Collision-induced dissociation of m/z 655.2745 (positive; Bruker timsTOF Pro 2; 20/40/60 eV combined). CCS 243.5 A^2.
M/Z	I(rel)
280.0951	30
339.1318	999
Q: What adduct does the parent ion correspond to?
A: [2M+Na]+
Q: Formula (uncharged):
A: C17H20N2O4
Q: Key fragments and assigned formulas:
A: 339.1318 C17H20N2NaO4+; 280.0951 C15H15NNaO3+
Q: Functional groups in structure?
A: amide, alcohol, benzene ring, piperidine, furan
Q: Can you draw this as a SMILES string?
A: c12ccccc1c(C)c(C(=O)N1CCCC(O)(CC(N)=O)C1)o2
